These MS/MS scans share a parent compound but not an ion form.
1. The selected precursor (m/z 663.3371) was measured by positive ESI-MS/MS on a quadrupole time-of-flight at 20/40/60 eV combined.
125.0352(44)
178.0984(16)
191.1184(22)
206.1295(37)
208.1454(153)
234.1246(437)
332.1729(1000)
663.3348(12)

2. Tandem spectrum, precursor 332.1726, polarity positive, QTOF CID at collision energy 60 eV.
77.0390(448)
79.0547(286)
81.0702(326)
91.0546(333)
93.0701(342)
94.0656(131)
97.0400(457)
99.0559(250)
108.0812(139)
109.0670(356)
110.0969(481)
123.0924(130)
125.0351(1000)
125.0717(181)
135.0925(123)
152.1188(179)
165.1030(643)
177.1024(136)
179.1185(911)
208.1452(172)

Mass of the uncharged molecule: 331.1649 from 663.3371 as [2M+H]+; 331.1653 from 332.1726 as [M+H]+.
{"formula": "C16H21N5O3", "fragments": "from the [M+H]+ precursor, 179.1185 C10H15N2O+, 165.1030 C9H13N2O+, 125.0351 C5H5N2O2+, 110.0969 C7H12N+, 97.0400 C4H5N2O+", "smiles": "CCc1nnc(C23CCCC2CN(C(=O)c2c[nH]c(=O)n2C)C3)o1"}
